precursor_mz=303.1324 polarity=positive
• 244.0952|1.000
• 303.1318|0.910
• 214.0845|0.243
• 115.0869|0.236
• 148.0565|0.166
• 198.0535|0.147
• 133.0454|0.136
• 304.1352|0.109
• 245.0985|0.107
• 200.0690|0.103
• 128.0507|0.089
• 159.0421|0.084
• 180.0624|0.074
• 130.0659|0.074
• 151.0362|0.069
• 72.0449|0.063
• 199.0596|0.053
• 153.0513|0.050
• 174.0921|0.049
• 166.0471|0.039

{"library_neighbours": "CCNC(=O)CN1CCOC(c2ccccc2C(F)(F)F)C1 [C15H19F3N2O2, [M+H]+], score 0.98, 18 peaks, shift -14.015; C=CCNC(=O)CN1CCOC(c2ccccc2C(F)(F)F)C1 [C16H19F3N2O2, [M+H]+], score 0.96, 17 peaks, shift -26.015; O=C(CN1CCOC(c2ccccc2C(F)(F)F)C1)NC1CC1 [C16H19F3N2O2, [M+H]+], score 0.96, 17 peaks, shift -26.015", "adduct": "[M+H]+", "neutral_mass": "302.1242", "formula": "C14H17F3N2O2", "fragments": "244.0952 C12H13F3NO+, 214.0845 C11H11F3N+, 115.0869 C5H11N2O+", "smiles": "CNC(=O)CN1CCOC(c2ccccc2C(F)(F)F)C1", "instrument": "Bruker timsTOF Pro 2", "collision_energy": "stepped 20/40/60 eV", "ccs": "163.6"}
